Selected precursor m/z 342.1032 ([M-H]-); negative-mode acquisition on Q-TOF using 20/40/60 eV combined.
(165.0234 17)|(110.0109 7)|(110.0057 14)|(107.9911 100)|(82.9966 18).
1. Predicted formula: C16H17N5O2S
2. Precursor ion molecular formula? C16H16N5O2S-
3. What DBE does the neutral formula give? 11
4. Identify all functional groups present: amide, methoxy, benzene ring, thiophene
5. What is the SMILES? COc1ccccc1CCNC(=O)Cn1nnc(-c2cccs2)n1
